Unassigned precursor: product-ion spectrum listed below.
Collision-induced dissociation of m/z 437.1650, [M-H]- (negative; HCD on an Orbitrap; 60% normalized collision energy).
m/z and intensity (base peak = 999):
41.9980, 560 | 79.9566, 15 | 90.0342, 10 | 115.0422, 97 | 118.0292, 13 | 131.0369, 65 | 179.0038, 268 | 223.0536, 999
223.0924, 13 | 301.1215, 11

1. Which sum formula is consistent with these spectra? C23H26N4O3S
2. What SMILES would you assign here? CCn1c(C(=O)NCCc2c[nH]c3ccccc23)cc2cc(S(=O)(=O)N(C)C)ccc21
3. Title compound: 5-(DIMETHYLSULFAMOYL)-1-ETHYL-N-[2-(1H-INDOL-3-YL)ETHYL]-1H-INDOLE-2-CARBOXAMIDE
